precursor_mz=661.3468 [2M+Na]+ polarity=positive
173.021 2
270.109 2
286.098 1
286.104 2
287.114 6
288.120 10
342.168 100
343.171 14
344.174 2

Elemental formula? C18H25NO4
Write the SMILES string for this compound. COc1ccc(C(=O)N2CCC(CO)CC2)c(OCC2CC2)c1
Name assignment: {1-[2-(cyclopropylmethoxy)-4-methoxybenzoyl]piperidin-4-yl}methanol
MS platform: Bruker timsTOF Pro 2
Collision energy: 60 eV
Collision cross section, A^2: 259.9
